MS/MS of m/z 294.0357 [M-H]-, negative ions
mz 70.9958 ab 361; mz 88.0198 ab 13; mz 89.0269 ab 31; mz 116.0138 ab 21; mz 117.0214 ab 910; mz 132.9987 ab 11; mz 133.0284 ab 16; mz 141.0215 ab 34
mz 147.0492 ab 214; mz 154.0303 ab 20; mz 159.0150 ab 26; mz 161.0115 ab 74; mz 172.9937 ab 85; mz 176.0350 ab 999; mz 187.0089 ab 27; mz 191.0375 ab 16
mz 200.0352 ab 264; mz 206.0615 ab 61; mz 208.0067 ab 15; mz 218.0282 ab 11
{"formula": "C12H10FN3O3S", "fragments": "176.0350 C9H6NO3-; 161.0115 C8H3NO3-; 117.0214 C7H3NO-; 89.0269 C6H3N-", "smiles": "COC(=O)c1ccc(F)c(NC(=O)c2snnc2C)c1", "name": "methyl 4-fluoro-3-(4-methyl-1,2,3-thiadiazole-5-amido)benzoate", "instrument": "Bruker timsTOF Pro 2", "collision_energy": "40 eV", "ccs": "164.4"}
